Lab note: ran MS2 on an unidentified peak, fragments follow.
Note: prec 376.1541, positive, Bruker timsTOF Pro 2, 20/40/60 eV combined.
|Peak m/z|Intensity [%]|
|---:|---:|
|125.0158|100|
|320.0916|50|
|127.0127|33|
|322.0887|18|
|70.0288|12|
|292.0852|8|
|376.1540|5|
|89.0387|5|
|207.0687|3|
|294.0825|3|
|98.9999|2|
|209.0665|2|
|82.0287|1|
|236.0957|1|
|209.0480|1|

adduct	[M+H]+
neutral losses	C4H8 (butene) to 320.0916
formula	C18H22ClN5O2
rdbe	10
groups	amide, lactam, benzene ring, piperazine, aryl chloride
smiles	C(=O)(c1cn(C(C)(C)C)nn1)N1CCN(Cc2ccc(Cl)cc2)C(=O)C1
